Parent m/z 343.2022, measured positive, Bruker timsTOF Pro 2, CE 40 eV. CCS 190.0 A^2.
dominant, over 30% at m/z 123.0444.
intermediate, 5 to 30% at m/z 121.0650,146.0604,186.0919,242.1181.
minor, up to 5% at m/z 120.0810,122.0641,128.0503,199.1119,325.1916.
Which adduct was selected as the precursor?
[M+H]+
What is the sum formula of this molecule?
C20H26N2O3
Structure, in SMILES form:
CCc1ccc(C(=O)Nc2ccc(CCN3CCC(O)CC3)cc2)o1
